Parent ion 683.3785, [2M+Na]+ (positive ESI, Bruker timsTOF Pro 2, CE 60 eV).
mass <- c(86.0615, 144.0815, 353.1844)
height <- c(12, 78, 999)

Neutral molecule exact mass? 330.1943
Determine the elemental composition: C19H26N2O3
Annotated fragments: 353.1844 C19H26N2NaO3+; 144.0815 C10H10N+
Identify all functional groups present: amide; lactam; benzene ring
Name: N-(oxan-4-yl)-2-(2-oxo-1,2,3,4-tetrahydroquinolin-4-yl)-N-(propan-2-yl)acetamide
Annotation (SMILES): C1(=O)CC(CC(=O)N(C(C)C)C2CCOCC2)c2ccccc2N1
